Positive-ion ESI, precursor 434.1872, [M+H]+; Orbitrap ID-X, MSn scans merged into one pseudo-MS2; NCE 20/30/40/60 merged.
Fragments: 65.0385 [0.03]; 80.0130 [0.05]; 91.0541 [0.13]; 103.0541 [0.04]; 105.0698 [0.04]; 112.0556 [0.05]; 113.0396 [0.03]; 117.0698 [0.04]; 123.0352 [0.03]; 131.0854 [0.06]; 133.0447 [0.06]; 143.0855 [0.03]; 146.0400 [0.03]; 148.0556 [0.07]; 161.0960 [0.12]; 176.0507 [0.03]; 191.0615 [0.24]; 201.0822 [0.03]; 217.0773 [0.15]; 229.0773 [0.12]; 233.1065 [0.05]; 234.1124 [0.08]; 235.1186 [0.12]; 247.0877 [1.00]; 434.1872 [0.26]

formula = C25H24FN3O3
fragments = 229.0773 C13H10FN2O+; 217.0773 C12H10FN2O+; 191.0615 C10H8FN2O+; 161.0960 C11H13O+; 131.0854 C10H11+; 117.0698 C9H9+; 91.0541 C7H7+; 80.0130 C4H2NO+
smiles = c1(-c2cccc(F)c2)ccc(=O)n(C2CN(C(=O)C3(c4ccccc4)CCOCC3)C2)n1
